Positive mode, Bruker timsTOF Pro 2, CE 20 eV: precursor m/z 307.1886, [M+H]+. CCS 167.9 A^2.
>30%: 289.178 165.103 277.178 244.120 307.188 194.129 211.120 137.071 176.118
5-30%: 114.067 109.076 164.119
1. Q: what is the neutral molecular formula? C14H22N6O2
2. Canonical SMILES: Cc1nn(C)cc1C1OCCC1NCc1nc(N(C)C)no1
